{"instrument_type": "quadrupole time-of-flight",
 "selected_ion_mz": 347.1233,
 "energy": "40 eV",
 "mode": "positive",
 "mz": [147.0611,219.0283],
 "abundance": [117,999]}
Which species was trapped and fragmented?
[M+H]+
Precursor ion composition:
C18H20FN2O2S+
Fragment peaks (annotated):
219.0283 C12H8FOS+
Ion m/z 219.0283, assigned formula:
C12H8FOS+
Determine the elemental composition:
C18H19FN2O2S
Sum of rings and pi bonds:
10
Elucidated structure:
C1C(C(N)=O)CCCN1C(=O)c1cc(C)c(-c2ccc(F)cc2)s1
